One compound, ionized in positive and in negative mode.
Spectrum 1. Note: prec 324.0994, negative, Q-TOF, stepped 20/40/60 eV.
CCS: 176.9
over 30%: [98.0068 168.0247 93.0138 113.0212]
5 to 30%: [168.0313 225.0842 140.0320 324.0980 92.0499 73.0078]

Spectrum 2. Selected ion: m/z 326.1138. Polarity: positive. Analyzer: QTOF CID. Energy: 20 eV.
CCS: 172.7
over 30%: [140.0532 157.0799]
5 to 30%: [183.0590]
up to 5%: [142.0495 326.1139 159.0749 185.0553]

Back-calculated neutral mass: 325.1067 from 324.0994 as [M-H]-, 325.1065 from 326.1138 as [M+H]+.
1. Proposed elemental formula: C15H17F2N3OS
2. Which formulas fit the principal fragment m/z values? from the [M-H]- precursor, 225.0842 C11H11F2N2O-; 140.0320 C7H4F2N-; 113.0212 C6H3F2-; 98.0068 C4H4NS-; 93.0138 C6H2F-
3. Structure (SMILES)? C(CC)(NC(=O)NCc1cc(F)cc(F)c1)c1nc(C)cs1
